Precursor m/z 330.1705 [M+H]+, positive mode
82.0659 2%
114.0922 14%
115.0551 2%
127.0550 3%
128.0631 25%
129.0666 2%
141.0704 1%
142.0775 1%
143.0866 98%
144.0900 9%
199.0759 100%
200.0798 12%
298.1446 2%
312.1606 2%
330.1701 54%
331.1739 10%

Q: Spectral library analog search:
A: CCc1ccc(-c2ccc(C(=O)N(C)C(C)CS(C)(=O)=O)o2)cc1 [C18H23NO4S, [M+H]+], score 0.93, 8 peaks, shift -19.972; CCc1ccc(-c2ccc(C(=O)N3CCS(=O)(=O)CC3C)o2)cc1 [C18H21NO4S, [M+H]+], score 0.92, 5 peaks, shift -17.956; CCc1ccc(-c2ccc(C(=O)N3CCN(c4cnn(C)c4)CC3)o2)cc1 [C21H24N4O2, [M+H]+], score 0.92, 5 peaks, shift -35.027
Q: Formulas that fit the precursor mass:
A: C19H23NO4 (+1.6 ppm), C9H24FN7O3S (-4.0 ppm), C9H25Cl2N9 (+6.8 ppm), C15H19N7O2 (+9.7 ppm); 36 CHNOPSFCl formulas within 10 ppm
Q: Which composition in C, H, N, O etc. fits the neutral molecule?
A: C19H23NO4
Q: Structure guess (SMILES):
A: C1(CO)CC(OC)CN1C(=O)c1ccc(-c2ccc(CC)cc2)o1
Q: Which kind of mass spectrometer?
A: Bruker timsTOF Pro 2
Q: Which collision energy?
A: 20/40/60 eV combined
Q: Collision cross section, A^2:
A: 182.8
